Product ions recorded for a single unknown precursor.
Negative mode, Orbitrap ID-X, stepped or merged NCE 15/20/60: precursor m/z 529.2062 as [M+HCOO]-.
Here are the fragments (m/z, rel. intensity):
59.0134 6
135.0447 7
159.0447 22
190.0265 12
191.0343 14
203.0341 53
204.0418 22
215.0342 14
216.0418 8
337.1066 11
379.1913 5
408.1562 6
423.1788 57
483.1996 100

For [M+HCOO]- the neutral molecule weighs 529.2062 - 44.9982 = 484.2080.
Got 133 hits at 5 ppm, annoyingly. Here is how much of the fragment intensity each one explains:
C28H33FO4S -0.7 ppm, 100%
C24H24N10O2 -0.8 ppm, 100%
C23H34ClFN4O2S +1.0 ppm, 100%
C26H27F3N4O2 -1.3 ppm, 98%
C27H32O8 -3.6 ppm, 98%
Fragment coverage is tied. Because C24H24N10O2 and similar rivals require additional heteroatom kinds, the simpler C27H32O8 is chosen (-3.6 ppm; RDBE 12).
Main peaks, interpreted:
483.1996 C27H31O8-, loss of formic acid from the adduct (CH2O2)
423.1788 C25H27O6-, loss of C3H6O4
204.0418 C11H8O4-, loss of C17H25O6
203.0341 C11H7O4-, loss of C17H26O6
159.0447 C10H7O2-, loss of C18H26O8
Natural-product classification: Terpenoids / Triterpenoids
Associated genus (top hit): Talaromyces
Result: Chrodrimanin B | C27H32O8 | CC(=O)OC1c2c3c(cc(O)c2C(=O)OC1C)OC1(C)C(O)CC2C(C)(C)C(=O)C=CC2(C)C1C3
